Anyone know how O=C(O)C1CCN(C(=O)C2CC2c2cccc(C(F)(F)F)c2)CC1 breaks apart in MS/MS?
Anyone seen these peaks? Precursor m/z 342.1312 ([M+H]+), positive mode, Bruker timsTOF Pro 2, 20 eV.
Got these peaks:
MZ | RA | Ion
---: | ---: | ---:
112.076 | 10 | C6H10NO+
128.072 | 2 | C6H10NO2+
130.087 | 58 | C6H12NO2+
156.066 | 6 | C7H10NO3+
193.047 | 4 | 
213.053 | 59 | C11H8F3O+
296.126 | 2 | C16H17F3NO+
342.131 | 100 | C17H19F3NO3+
